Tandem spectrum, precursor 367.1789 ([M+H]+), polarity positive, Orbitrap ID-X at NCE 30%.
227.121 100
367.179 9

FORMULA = C17H26N4O3S
PRECURSOR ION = C17H27N4O3S+
NAME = 4-(1-{[5-(oxolan-3-yl)-1,3,4-oxadiazol-2-yl]methyl}piperidine-3-carbonyl)thiomorpholine
SMILES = O=C(C1CCCN(Cc2nnc(C3CCOC3)o2)C1)N1CCSCC1
